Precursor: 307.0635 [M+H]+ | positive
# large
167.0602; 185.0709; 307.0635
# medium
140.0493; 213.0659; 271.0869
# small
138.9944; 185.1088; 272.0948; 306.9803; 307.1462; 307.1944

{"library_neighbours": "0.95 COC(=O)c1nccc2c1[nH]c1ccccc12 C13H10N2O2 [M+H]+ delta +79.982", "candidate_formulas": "C13H8F2N4O3 (-0.7 ppm), C18H11ClN2O (+0.8 ppm), C17H11N2O2P (+1.3 ppm); 37 CHNOPSFCl formulas within 5 ppm", "formula": "C18H11ClN2O", "precursor_ion": "C18H12ClN2O+", "fragments": "272.0948 C18H12N2O+; 271.0869 C18H11N2O+; 167.0602 C11H7N2+", "groups": "ketone, benzene ring, pyridine, indole, aryl chloride", "smiles": "O=C(c1ccccc1Cl)c1nccc2c1[nH]c1ccccc12", "instrument": "Orbitrap ID-X", "collision_energy": "merged NCE 20/45/60"}
